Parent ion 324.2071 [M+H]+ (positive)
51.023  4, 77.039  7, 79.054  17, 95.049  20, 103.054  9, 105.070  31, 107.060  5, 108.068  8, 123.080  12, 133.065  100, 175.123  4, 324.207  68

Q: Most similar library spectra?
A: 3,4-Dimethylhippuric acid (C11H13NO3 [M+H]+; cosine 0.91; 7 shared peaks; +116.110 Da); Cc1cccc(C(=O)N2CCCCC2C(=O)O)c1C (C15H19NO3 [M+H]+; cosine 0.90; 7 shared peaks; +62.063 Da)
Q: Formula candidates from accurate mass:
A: C20H25N3O (+0.2 ppm), C12H29N5O3S (+2.2 ppm), C17H26FN3O2 (-3.3 ppm); 8 CHNOPSFCl formulas within 5 ppm
Q: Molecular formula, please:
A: C20H25N3O
Q: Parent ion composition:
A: C20H26N3O+
Q: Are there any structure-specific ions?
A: 77.039 = phenyl
Q: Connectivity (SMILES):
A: Cc1ccc(C)c(C(=O)NCC2CCN(c3ccncc3)CC2)c1
Q: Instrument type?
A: Orbitrap ID-X, MSn scans merged into one pseudo-MS2
Q: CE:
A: NCE 20/40/45/60 merged
